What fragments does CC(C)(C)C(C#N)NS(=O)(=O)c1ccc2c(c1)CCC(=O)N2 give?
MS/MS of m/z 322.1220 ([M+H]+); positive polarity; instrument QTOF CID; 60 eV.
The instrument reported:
77.038[11] <C6H5+>;78.034[3] <C5H4N+>;78.046[2] <C6H6+>;79.055[3] <C6H7+>;91.055[27] <C7H7+>;93.057[3];102.046[6] <C8H6+>;104.050[28] <C7H6N+>;105.057[24] <C7H7N+>;116.050[4] <C8H6N+>;117.058[27] <C8H7N+>;118.065[61] <C8H8N+>;127.042[3];128.050[16] <C9H6N+>;129.058[13] <C9H7N+>;134.060[35] <C8H8NO+>;145.053[17] <C9H7NO+>;146.060[35] <C9H8NO+>;147.068[100] <C9H9NO+>;162.055[15]
CCS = 182.6
